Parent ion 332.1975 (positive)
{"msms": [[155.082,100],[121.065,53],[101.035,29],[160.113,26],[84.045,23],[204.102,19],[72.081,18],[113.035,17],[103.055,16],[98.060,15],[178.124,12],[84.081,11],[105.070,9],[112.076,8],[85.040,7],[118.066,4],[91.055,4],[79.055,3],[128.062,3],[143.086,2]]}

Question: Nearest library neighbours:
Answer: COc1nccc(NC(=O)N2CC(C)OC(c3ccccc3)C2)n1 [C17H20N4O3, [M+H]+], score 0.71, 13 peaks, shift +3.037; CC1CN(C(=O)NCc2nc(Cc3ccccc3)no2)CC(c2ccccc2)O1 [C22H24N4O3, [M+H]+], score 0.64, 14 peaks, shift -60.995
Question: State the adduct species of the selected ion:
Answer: [M+H]+
Question: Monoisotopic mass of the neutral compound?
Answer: 331.1896
Question: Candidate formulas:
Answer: C18H25N3O3 (+1.9 ppm), C15H29ClF3NO (+3.8 ppm), C15H29N3O3S (-8.3 ppm); 23 CHNOPSFCl formulas within 10 ppm
Question: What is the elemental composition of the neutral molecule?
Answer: C18H25N3O3
Question: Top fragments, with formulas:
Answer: 155.082 C7H11N2O2+; 121.065 C8H9O+; 101.035 C3H5N2O2+
Question: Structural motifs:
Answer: amide; urea; benzene ring; morpholine; pyrrolidine
Question: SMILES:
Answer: CC1CN(C(=O)NCC(=O)N2CCCC2)CC(c2ccccc2)O1
Question: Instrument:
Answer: Bruker timsTOF Pro 2
Question: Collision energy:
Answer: 40 eV
Question: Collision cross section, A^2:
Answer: 188.3
